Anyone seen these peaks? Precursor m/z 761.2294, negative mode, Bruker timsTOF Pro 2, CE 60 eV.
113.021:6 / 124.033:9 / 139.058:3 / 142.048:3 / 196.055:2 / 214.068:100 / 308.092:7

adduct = [2M-H]-
formula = C19H18F3NO4
precursor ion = C38H35F6N2O8-
fragments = 214.068 C10H10F2NO2-, 124.033 C7H5FO-, 113.021 C6H3F2-
rdbe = 10
groups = carboxylic acid; amide; methoxy; benzene ring; aryl fluoride
name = 3-{N-[(3,4-difluorophenyl)methyl]-2-(3-fluoro-4-methoxyphenyl)acetamido}propanoic acid
smiles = COc1ccc(CC(=O)N(CCC(=O)O)Cc2ccc(F)c(F)c2)cc1F
